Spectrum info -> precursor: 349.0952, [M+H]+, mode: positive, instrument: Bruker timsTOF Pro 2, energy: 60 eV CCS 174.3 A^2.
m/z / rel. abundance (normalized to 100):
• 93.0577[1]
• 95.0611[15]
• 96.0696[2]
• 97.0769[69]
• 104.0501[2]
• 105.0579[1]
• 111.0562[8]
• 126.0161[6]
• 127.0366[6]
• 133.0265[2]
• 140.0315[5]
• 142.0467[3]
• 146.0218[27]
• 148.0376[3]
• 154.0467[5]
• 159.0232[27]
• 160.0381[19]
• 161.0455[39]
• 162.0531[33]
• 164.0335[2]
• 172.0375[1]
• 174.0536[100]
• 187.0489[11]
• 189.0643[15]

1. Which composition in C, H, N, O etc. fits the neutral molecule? C13H15F3N4O2S
2. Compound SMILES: Cc1c(S(=O)(=O)NCCc2ccc(C(F)(F)F)cn2)cnn1C
